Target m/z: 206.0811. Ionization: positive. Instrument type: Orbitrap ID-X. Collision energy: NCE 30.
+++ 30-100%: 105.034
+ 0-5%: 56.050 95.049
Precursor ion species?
[M+H]+
Mass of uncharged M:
205.0739
Which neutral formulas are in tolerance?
C11H11NO3 (-0.3 ppm), C9H13F2NS (+0.7 ppm), C6H12ClN5O (+3.8 ppm); 4 CHNOPSFCl formulas within 5 ppm
What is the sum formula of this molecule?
C11H11NO3
MS2 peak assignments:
105.034 C7H5O+
Structure, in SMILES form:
O=C(O)C1CCN1C(=O)c1ccccc1
